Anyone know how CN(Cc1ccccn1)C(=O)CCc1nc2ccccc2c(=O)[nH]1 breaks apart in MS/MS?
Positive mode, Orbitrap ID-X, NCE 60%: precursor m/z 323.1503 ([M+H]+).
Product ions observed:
strong (>30%): 173.0712 [C10H9N2O+]
medium (5-30%): 80.0495 [C5H6N+] 110.0601 123.0917 [C7H11N2+] 130.0652 132.0445 [C8H6NO+] 201.0661 [C11H9N2O2+]
weak (<5%): 155.0605 [C10H7N2+]
